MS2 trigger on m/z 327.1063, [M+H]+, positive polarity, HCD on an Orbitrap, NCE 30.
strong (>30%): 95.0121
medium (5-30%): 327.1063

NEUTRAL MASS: 326.0991
CANDIDATE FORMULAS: C14H13F3N4O2 (-0.1 ppm), C19H16ClFN2 (+1.3 ppm), C16H17ClF2N2O (-2.2 ppm), C9H16F6N4S (-3.0 ppm), C15H18O8 (-3.5 ppm); 35 CHNOPSFCl formulas within 5 ppm
FORMULA: C14H13F3N4O2
PRECURSOR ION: C14H14F3N4O2+
SMILES: O=C(c1ccoc1)N1CCN(c2ccc(C(F)(F)F)nn2)CC1
